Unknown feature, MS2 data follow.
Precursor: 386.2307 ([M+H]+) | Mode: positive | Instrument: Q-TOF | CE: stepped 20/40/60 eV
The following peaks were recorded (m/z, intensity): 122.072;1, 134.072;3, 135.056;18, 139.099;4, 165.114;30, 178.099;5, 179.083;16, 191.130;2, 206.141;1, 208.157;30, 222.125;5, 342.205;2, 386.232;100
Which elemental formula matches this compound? C19H27N7O2. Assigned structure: CC1Cc2c(C(=O)N3CCN(c4ccnc(N(C)C)n4)CC3)n[nH]c2C(C)O1.
